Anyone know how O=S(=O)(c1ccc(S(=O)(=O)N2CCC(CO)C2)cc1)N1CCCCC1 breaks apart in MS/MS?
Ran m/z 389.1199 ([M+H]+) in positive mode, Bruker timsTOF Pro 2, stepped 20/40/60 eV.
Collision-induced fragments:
peaks <- data.frame(mz = c(83.0726, 84.0813, 160.1121, 224.0744, 288.0353, 317.0634, 371.1101, 389.1209),
  intensity = c(71, 470, 118, 329, 86, 96, 289, 999))
Collision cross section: 193.5
